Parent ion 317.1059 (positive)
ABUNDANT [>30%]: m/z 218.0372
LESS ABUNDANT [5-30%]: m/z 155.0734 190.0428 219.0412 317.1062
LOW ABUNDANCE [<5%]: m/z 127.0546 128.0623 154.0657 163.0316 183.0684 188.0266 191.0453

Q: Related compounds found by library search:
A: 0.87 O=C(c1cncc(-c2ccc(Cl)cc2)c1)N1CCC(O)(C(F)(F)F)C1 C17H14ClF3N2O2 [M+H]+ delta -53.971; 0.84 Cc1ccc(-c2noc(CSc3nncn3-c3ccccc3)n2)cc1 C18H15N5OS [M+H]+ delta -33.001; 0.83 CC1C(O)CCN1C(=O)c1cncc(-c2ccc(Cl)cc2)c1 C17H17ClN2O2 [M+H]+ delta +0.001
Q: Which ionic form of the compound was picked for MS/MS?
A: [M+H]+
Q: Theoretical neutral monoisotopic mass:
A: 316.0979
Q: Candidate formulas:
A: C17H17ClN2O2 (+2.4 ppm), C11H19ClF2N2O4 (-4.8 ppm), C13H15F3N4S (+5.3 ppm), C12H19F3O4S (+9.5 ppm), C18H20OS2 (+9.7 ppm); 60 CHNOPSFCl formulas within 10 ppm
Q: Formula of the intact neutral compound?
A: C17H17ClN2O2
Q: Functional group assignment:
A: amide, benzene ring, pyridine, morpholine, aryl chloride
Q: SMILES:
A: CC1CN(C(=O)c2cncc(-c3ccc(Cl)cc3)c2)CCO1
Q: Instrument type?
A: Bruker timsTOF Pro 2
Q: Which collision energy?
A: 40 eV
Q: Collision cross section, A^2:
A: 182.0
